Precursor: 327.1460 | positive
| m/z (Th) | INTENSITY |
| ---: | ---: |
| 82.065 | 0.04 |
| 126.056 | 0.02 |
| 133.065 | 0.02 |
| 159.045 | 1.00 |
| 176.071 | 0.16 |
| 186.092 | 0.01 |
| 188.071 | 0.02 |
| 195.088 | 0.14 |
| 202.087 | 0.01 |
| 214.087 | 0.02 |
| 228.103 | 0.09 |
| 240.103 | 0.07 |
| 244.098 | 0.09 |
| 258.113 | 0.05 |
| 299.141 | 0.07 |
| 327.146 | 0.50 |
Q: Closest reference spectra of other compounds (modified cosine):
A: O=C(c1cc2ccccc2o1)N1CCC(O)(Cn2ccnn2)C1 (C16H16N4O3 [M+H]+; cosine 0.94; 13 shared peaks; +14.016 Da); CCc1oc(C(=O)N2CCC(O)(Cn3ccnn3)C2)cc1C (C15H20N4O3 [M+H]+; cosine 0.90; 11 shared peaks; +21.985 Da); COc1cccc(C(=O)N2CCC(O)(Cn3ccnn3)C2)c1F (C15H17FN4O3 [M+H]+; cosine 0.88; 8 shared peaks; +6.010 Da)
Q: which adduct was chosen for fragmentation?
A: [M+H]+
Q: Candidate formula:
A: C17H18N4O3
Q: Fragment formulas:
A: 258.113 C15H16NO3+; 244.098 C14H14NO3+; 240.103 C15H14NO2+; 228.103 C14H14NO2+; 195.088 C8H11N4O2+; 176.071 C10H10NO2+; 159.045 C10H7O2+; 82.065 C5H8N+
Q: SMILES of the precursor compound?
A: Cc1ccc2oc(C(=O)N3CCC(O)(Cn4ccnn4)C3)cc2c1
Q: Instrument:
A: Bruker timsTOF Pro 2
Q: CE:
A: 20 eV
Q: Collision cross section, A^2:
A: 178.3
